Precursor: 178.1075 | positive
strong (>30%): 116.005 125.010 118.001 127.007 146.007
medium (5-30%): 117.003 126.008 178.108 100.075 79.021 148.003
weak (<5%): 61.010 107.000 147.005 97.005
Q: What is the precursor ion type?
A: [M+H-H2O]+
Q: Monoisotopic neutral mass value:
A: 195.1107
Q: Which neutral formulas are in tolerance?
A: C7H17NO5 (+0.6 ppm)
Q: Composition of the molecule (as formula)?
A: C7H17NO5
Q: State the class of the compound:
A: Organooxygen compounds / Carbohydrates and carbohydrate conjugates
Q: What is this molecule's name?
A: meglumine
Q: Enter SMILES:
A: CNCC(O)C(O)C(O)C(O)CO
Q: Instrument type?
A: Orbitrap ID-X
Q: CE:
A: NCE 20%
